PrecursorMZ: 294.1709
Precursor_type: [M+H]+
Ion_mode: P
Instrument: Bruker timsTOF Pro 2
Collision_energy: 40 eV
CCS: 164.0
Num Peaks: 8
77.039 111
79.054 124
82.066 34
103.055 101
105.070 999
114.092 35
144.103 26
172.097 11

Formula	C16H23NO4
Groups	amide; alcohol; methoxy; benzene ring; pyrrolidine
Smiles	COC1CC(CO)N(C(=O)COCCc2ccccc2)C1
